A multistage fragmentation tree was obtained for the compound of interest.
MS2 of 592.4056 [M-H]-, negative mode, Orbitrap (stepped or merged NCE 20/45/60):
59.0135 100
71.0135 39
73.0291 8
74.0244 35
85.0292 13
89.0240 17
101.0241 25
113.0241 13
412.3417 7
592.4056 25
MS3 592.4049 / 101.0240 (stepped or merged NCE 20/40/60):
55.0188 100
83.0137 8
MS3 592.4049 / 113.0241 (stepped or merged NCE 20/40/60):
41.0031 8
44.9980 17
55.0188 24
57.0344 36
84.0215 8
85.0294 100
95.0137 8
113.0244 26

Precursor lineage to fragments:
C30H58NO10-, minus C26H53NO7 gives C4H5O3-
C30H58NO10-, minus C25H53NO7 gives C5H5O3-
Question: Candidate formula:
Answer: C30H59NO10
Question: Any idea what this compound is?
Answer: 2-[[3,21-dihydroxy-20-[3,4,5-trihydroxy-6-(hydroxymethyl)oxan-2-yl]oxydocosan-2-yl]amino]acetic acid
Question: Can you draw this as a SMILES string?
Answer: CC(O)C(CCCCCCCCCCCCCCCCC(O)C(C)NCC(=O)O)OC1OC(CO)C(O)C(O)C1O
